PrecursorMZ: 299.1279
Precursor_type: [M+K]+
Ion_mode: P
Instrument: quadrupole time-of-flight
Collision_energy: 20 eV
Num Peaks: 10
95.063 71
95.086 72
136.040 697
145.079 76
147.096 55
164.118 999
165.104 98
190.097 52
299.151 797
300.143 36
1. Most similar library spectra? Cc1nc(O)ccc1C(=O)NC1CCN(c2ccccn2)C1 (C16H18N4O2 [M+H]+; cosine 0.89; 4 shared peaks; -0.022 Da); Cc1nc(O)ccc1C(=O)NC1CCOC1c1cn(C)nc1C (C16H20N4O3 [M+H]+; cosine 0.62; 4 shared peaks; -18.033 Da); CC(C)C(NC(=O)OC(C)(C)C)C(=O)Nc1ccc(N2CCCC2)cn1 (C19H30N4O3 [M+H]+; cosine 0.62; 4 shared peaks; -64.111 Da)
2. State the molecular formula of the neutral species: C14H20N4O
3. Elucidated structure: Cc1ncccc1CN1CCC2C(C1)NC(=O)N2C
4. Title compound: (3aR,7aS)-1-methyl-5-[(2-methylpyridin-3-yl)methyl]-octahydro-1H-imidazo[4,5-c]pyridin-2-one
